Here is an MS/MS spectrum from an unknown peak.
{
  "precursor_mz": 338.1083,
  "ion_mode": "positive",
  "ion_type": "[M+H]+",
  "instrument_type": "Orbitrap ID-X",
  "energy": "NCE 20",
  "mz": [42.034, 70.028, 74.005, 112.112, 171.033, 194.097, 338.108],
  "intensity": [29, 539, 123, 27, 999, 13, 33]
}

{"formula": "C17H15N5OS", "groups": "thioether, benzene ring, indole", "smiles": "CC(Sc1nnnn1C)C(=O)n1c2ccccc2c2ccccc21"}
